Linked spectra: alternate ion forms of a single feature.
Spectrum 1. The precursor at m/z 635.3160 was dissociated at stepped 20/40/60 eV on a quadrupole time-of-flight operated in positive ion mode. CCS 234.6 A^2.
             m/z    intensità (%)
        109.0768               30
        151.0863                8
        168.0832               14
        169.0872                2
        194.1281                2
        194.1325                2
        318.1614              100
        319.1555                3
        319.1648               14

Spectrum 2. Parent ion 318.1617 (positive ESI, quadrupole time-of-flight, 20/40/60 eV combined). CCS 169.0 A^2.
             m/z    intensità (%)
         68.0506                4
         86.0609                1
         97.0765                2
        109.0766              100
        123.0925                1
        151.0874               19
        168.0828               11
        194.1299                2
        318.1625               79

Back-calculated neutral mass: 317.1544 from 635.3160 as [2M+H]+, 317.1544 from 318.1617 as [M+H]+.
formula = C17H20FN3O2
fragments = from the [2M+H]+ precursor, 318.1614 C17H21FN3O2+, 151.0863 C8H11N2O+
name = 3-(3,5-dimethyl-1H-pyrazol-4-yl)-1-(7-fluoro-2,3,4,5-tetrahydro-1,4-benzoxazepin-4-yl)propan-1-one
smiles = c1(F)ccc2c(c1)CN(C(=O)CCc1c(C)n[nH]c1C)CCO2
